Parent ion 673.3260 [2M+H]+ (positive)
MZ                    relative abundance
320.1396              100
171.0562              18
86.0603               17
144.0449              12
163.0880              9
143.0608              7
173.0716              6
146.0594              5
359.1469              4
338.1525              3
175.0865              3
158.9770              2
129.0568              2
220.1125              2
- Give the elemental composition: C19H20N4O2
- What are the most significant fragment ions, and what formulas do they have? 320.1396 C19H18N3O2+, 171.0562 C10H7N2O+, 144.0449 C9H6NO+
- Canonical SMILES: Cc1ccccc1Cc1nnc(CNc2cc(C(N)=O)ccc2C)o1
- Instrument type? Bruker timsTOF Pro 2
- Collision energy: 60 eV
- Collision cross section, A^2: 250.8
